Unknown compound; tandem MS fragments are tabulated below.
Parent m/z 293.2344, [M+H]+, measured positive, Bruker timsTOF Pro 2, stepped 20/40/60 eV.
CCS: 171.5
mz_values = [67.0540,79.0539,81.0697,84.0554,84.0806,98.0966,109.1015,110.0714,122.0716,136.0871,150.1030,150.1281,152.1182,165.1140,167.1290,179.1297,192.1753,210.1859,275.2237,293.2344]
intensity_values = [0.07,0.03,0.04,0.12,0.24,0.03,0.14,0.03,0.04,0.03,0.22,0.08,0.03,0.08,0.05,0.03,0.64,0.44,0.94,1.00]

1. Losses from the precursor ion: H2O (water) to 275.2237
2. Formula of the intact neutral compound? C16H28N4O
3. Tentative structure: Cc1nc(C2CCCCN2CC2(O)CCC(C)CC2)n[nH]1
